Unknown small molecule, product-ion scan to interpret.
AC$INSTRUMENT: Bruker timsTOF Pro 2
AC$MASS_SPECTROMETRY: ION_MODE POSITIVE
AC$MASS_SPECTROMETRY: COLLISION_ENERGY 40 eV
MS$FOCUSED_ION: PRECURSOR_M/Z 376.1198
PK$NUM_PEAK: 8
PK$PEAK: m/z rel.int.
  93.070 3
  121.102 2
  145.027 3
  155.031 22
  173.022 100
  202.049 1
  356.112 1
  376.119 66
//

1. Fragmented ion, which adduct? [M+H]+
2. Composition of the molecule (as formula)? C17H20F3NO3S
3. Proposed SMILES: O=C(c1cccc(C(F)F)c1F)N1CCC2(CC1)CCS(=O)(=O)CC2
